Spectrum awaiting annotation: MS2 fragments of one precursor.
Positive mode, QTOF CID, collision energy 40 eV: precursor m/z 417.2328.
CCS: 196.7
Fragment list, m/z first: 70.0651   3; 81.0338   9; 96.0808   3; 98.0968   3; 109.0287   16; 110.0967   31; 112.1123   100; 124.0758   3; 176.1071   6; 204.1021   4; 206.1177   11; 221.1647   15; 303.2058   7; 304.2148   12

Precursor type [M+H]+; M(neutral) = 417.2328 - 1.0073 = 416.2255 Da.
Mass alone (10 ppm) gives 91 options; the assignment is C22H32N4O2S, error +2.2 ppm, RDBE 9.
Taking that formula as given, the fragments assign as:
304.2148 C18H28N2O2+, loss of C4H5N2S
221.1647 C13H21N2O+, loss of C9H12N2OS
112.1123 C7H14N+, loss of C15H19N3O2S
110.0967 C7H12N+, loss of C15H21N3O2S
109.0287 C6H5O2+, loss of C16H28N4S
Final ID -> c1(C(=O)N2CCCC(CN3CCC(C)CC3)C2)ccc(CSc2nccn2C)o1 | C22H32N4O2S
